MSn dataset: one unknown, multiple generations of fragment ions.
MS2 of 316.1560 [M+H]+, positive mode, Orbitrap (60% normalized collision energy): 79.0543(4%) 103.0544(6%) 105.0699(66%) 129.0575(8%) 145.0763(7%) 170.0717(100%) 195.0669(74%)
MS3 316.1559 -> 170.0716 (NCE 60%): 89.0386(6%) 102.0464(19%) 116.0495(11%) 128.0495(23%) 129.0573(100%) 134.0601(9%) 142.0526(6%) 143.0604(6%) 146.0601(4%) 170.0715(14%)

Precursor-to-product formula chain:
C19H18N5+ -(C9H10N2)-> C10H8N3+
Formula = C19H17N5
Smiles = CC(N=C(NC#N)Nc1cccc2ncccc12)c1ccccc1
